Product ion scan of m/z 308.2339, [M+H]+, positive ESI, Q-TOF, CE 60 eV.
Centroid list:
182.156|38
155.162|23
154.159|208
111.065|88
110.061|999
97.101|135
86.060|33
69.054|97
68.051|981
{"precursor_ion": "C17H30N3O2+", "fragments": "154.159 C10H20N+; 110.061 C6H8NO+; 68.051 C4H6N+", "formula": "C17H29N3O2", "smiles": "Cc1noc(C)c1CNC(C)(C)C(=O)NCC1CCCCC1"}
